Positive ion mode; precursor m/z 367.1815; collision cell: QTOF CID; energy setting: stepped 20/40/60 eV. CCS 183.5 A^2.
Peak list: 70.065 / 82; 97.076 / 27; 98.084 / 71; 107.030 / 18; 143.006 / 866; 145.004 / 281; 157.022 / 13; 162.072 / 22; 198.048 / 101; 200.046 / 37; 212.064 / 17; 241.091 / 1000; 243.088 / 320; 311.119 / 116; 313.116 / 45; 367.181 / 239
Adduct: [M+H]+
Formula: C17H24ClFN6
Smiles: CC(C)(C)n1nnnc1CN1CCN(Cc2ccc(F)cc2Cl)CC1
